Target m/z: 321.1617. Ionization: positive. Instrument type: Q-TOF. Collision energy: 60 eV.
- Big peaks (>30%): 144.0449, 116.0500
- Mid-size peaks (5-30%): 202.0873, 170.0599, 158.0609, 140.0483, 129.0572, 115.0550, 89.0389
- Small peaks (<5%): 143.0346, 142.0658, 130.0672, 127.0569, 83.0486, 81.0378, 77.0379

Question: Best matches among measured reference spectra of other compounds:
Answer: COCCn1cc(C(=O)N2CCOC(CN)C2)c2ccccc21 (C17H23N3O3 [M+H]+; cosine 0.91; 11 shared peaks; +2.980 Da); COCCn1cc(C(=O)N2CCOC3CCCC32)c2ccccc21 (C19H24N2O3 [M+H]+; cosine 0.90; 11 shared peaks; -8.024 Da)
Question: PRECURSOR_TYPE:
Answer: [M+H]+
Question: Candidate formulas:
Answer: C9H23ClF2N6O2 (+1.6 ppm), C17H21FN2O3 (+2.5 ppm), C16H26ClFO3 (-3.2 ppm), C15H29O3PS (-9.6 ppm); 34 CHNOPSFCl formulas within 10 ppm
Question: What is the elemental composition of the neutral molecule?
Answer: C17H21FN2O3
Question: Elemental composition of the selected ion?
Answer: C17H22FN2O3+
Question: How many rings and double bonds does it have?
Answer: 8
Question: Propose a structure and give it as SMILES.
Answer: COCCn1cc(C(=O)N2CC(F)CC2CO)c2ccccc21
Question: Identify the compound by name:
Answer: [(2S,4S)-4-fluoro-1-[1-(2-methoxyethyl)-1H-indole-3-carbonyl]pyrrolidin-2-yl]methanol
